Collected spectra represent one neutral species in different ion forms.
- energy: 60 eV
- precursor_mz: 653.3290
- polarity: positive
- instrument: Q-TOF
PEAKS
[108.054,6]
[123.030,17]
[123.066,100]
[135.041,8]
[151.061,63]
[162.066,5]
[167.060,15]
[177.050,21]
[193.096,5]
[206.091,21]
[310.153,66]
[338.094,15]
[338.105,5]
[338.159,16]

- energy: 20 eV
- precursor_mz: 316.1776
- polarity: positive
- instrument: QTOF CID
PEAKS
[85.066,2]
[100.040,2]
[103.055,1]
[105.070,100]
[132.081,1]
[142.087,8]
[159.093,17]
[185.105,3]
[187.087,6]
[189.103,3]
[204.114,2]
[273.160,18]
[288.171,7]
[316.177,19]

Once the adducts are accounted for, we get 315.1699 from 653.3290 as [2M+Na]+; 315.1703 from 316.1776 as [M+H]+.
Formula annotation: C16H21N5O2. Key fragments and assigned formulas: from the [M+H]+ precursor, 142.087 C7H12NO2+, 105.070 C8H9+. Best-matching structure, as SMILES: c1cccc(Cc2nnn(CC(=O)NCC3CCCO3)n2)c1C.
